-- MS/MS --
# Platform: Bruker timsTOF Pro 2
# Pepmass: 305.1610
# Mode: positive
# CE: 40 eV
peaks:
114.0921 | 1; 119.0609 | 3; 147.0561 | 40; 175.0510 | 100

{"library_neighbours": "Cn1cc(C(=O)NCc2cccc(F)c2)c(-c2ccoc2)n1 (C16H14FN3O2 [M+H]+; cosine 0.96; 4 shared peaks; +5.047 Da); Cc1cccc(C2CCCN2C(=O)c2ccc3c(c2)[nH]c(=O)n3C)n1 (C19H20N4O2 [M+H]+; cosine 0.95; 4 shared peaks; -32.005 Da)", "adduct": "[M+H]+", "formula": "C15H20N4O3", "rdbe": "8", "groups": "amide; tertiary amine; morpholine; furan; pyrazole", "smiles": "CN1CCOC(CNC(=O)c2cn(C)nc2-c2ccoc2)C1"}
